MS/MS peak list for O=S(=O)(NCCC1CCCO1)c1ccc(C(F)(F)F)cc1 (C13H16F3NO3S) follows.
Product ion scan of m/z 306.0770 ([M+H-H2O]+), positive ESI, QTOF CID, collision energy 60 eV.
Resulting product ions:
69.056 8
74.016 6
75.023 6
77.039 7
79.054 7
95.029 8
145.027 100
Ion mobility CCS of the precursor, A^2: 160.8
